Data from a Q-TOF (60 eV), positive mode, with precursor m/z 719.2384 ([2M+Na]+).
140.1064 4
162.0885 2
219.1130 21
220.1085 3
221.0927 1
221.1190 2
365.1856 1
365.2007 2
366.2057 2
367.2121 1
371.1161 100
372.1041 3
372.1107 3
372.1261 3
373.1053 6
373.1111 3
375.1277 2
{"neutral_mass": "348.1256", "formula": "C16H20N4O3S", "name": "1-butanoyl-N-{[5-(thiophen-2-yl)-1,2,4-oxadiazol-3-yl]methyl}pyrrolidine-2-carboxamide", "smiles": "CCCC(=O)N1CCCC1C(=O)NCc1noc(-c2cccs2)n1"}
